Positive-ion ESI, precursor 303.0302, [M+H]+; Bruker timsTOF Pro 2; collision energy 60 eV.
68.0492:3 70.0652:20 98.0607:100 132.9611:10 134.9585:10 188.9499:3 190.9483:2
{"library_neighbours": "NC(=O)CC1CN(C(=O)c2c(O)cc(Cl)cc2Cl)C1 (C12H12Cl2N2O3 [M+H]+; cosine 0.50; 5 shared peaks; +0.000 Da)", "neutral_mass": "302.0225", "formula": "C12H12Cl2N2O3", "diagnostic_ions": "70.0652 = pyrrolinium (proline/pyrrolidine immonium)", "groups": "amide, lactam, phenol, benzene ring, aryl chloride", "smiles": "c1c(Cl)cc(C(=O)NC2CC(=O)N(C)C2)c(O)c1Cl"}
